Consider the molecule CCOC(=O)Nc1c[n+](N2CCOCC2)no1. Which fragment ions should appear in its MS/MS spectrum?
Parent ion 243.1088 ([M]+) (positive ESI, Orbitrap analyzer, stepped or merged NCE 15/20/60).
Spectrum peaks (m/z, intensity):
mz,intensity,formula
86.060,100,C4H8NO+
56.049,88,C3H6N+
41.026,3,C2H3N+
